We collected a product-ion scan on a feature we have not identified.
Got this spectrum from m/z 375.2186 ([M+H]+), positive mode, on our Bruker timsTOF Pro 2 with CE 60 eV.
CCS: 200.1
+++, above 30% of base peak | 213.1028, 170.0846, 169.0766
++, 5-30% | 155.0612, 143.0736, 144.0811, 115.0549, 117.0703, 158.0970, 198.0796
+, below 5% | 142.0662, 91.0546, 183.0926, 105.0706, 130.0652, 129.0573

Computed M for [M+H]+: 375.2186 - 1.0073 = 374.2113
Accurate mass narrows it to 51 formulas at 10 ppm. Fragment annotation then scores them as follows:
C20H27FN4O2 -1.3 ppm, 100%
C23H26N4O +1.8 ppm, 100%
C21H31N2O2P -2.6 ppm, 100%
Coverage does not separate C23H26N4O from C20H27FN4O2; the formula is C23H26N4O (+1.8 ppm, RDBE 13).
Main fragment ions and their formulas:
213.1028 C13H13N2O+, loss of C10H14N2
170.0846 C11H10N2+, loss of C12H17N2O
169.0766 C11H9N2+, loss of C12H18N2O
155.0612 C10H7N2+, loss of C13H20N2O
143.0736 C10H9N+, loss of C13H18N3O
Parts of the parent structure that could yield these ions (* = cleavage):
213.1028 *C(=O)c1cc(C)n(-c2cc(C)cc(C)c2)n1
Identified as Cc1cc(C)cc(-n2nc(C(=O)N3CCC(c4ccncc4)CC3)cc2C)c1 (molecular formula C23H26N4O).
